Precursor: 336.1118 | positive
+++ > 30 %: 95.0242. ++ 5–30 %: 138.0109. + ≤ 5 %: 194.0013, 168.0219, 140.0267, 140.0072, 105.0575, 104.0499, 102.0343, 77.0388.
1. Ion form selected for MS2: [M+H]+
2. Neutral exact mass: 335.1037
3. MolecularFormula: C16H18ClN3O3
4. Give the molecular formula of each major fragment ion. 194.0013 C9H5ClNO2+; 140.0267 C7H7ClN+; 138.0109 C7H5ClN+; 104.0499 C7H6N+; 95.0242 C4H3N2O+
5. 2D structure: COC(=O)c1cc(Cl)cc(C)c1NC(=O)c1ccnn1C(C)C
6. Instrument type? Bruker timsTOF Pro 2
7. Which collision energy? 60 eV
8. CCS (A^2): 181.0
